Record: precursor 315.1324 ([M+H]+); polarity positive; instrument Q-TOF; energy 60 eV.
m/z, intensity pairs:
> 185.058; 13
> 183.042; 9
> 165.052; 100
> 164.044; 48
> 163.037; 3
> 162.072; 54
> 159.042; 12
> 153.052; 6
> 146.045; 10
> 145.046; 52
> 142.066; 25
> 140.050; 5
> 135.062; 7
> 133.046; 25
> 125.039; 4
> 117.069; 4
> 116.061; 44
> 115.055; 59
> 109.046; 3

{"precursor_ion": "C15H18F3N2O2+", "formula": "C15H17F3N2O2", "smiles": "CCC(=O)NCC(=O)NC1CC1c1ccccc1C(F)(F)F"}
